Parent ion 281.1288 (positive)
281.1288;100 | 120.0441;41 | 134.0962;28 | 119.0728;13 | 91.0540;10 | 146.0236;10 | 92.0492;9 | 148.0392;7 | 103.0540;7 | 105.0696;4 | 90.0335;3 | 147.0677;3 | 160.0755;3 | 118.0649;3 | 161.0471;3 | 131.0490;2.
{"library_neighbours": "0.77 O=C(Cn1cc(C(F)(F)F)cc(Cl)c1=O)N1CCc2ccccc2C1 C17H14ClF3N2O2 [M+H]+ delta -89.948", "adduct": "[M+H]+", "formula": "C17H16N2O2", "groups": "lactam, benzene ring", "name": "cyclopeptine", "smiles": "CN1C(=O)c2ccccc2NC(=O)C1Cc1ccccc1", "instrument": "Orbitrap ID-X", "collision_energy": "merged NCE 20/30/60"}
